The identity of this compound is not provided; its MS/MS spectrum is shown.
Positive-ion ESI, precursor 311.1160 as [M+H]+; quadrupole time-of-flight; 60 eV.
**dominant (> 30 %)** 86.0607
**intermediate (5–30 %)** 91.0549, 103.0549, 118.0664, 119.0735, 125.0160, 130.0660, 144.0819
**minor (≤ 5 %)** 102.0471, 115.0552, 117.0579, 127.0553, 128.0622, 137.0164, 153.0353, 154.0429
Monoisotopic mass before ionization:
310.1084
Determine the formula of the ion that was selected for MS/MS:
C15H20ClN2O3+
Major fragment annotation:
130.0660 C9H8N+; 125.0160 C7H6Cl+; 119.0735 C8H9N+; 118.0664 C8H8N+; 86.0607 C4H8NO+
Give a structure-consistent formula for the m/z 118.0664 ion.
C8H8N+
How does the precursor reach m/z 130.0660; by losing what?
C6H12ClNO3
What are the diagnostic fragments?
125.0160 = chlorobenzyl; 91.0549 = benzyl/tropylium
Chemical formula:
C15H19ClN2O3
How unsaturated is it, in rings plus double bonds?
7
Functional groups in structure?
amide; secondary amine; benzene ring; morpholine; aryl chloride
Structural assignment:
O=C(C1COCCN1)N1CCOC(c2ccccc2Cl)C1
Identified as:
2-(2-chlorophenyl)-4-(morpholine-3-carbonyl)morpholine
